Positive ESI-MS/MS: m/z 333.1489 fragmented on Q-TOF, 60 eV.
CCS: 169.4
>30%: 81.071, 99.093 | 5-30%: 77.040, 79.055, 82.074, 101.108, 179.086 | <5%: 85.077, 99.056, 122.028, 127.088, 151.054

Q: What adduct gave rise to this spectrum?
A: [M+H]+
Q: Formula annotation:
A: C14H24N2O5S
Q: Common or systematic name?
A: 3-(4-methanesulfonyl-1,4-diazepane-1-carbonyl)cyclohexane-1-carboxylic acid
Q: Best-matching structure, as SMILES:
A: CS(=O)(=O)N1CCCN(C(=O)C2CCCC(C(=O)O)C2)CC1
